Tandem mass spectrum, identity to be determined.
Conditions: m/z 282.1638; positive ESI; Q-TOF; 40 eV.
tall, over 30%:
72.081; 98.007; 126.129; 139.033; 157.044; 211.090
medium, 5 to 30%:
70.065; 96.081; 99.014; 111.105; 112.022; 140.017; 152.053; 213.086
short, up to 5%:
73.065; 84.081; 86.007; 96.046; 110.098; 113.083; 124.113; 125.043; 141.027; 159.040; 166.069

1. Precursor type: [M+H]+
2. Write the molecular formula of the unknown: C14H23N3OS
3. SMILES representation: CC(C)(CN1CCCC1)NC(=O)CCc1cncs1
